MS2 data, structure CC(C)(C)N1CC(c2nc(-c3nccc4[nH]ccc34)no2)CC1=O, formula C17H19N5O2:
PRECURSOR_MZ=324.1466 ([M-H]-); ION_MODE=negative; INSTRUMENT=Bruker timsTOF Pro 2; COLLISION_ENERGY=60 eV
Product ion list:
intense [> 30 %] | 122.012; 126.092; 152.046; 157.052; 208.109
moderate [5–30 %] | 98.024; 105.046; 109.041; 110.025; 123.020; 130.041; 133.041; 154.087; 156.044
faint [≤ 5 %] | 103.030; 115.030; 142.040; 192.074
Collision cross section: 187.9
